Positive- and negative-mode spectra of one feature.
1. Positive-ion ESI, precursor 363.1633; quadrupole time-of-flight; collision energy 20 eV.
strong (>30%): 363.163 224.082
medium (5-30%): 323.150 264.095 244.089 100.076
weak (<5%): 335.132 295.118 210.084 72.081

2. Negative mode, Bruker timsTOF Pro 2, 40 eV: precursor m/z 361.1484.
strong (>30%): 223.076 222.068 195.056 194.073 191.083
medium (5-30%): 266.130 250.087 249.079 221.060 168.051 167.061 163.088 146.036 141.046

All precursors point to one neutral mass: 362.1560 from 363.1633 as [M+H]+, 362.1557 from 361.1484 as [M-H]-.
{"formula": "C18H20F2N4O2", "fragments": "from the [M-H]- precursor, 266.130 C16H16N3O-; 249.079 C14H9N4O-; 195.056 C12H7N2O-; 194.073 C12H8N3-; 141.046 C9H5N2-", "smiles": "O=C(Nc1cnn(-c2ccccc2)c1C(F)F)C1CN(C2CCOC2)C1"}
